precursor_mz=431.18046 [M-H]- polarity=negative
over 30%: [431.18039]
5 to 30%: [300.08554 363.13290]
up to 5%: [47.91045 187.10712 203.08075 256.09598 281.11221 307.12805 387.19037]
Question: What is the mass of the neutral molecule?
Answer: 432.1897
Question: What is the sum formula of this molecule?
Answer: C22H28N2O7
Question: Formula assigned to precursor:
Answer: C22H27N2O7-
Question: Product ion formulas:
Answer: 363.13290 C21H19N2O4-; 300.08554 C16H14NO5-; 256.09598 C15H14NO3-
Question: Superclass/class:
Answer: Organic acids and derivatives > Carboxylic acids and derivatives
Question: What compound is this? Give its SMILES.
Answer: Cc1c(CCC(=O)NCC(=O)NC(CC(C)C)C(=O)O)c(=O)oc2c(C)c(O)ccc12
Question: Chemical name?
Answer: EiM07-28458
Question: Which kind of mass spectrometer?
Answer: Orbitrap ID-X
Question: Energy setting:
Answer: NCE 20%
